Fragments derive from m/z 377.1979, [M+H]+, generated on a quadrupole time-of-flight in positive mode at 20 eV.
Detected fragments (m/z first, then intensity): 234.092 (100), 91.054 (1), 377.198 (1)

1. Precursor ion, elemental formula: C22H25N4O2+
2. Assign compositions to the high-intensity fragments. 234.092 C16H12NO+
3. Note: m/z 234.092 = C16H12NO+
4. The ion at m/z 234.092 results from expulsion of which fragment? C6H13N3O
5. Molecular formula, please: C22H24N4O2
6. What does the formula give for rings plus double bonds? 13
7. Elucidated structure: NC(=O)CN1CCN(C(=O)c2cn(Cc3ccccc3)c3ccccc23)CC1
8. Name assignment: 2-[4-(1-benzyl-1H-indole-3-carbonyl)piperazin-1-yl]acetamide
